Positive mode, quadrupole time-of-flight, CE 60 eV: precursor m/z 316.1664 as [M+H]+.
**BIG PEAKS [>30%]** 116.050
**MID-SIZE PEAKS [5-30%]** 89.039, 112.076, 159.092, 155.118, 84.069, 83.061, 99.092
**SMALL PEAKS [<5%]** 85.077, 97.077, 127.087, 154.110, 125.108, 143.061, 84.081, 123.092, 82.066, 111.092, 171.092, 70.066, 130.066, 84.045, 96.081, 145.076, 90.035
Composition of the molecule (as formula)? C17H21N3O3. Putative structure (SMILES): N#Cc1cccc(CN2CCN(C3(C(=O)O)CCOC3)CC2)c1. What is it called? 3-{4-[(3-cyanophenyl)methyl]piperazin-1-yl}oxolane-3-carboxylic acid.
